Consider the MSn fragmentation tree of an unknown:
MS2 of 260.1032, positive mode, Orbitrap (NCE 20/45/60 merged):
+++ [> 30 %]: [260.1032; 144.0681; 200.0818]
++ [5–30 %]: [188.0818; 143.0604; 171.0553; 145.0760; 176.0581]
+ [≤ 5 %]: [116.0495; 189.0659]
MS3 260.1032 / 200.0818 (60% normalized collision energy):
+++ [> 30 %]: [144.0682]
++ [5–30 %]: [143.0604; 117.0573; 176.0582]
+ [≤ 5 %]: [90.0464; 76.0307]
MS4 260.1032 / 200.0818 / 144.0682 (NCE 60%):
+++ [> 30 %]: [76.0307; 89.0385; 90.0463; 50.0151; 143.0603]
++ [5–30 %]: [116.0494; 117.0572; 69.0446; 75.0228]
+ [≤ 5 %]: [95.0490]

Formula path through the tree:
C13H14N3O3+, minus C2H4O2 gives C11H10N3O+, minus C2H2NO gives C9H8N2+
Name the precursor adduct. [M+H]+. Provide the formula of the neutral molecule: C13H13N3O3. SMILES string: O=C(O)CCNC(=O)c1cccc(-n2ccnc2)c1.
